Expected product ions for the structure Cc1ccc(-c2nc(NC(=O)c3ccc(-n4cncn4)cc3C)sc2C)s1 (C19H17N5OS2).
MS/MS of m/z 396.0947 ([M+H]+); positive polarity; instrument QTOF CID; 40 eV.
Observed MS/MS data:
m/e:
104.0501 131.0610 132.0454 158.0722 159.0561 186.0668
I:
0.05 0.03 0.06 0.05 0.10 1.00
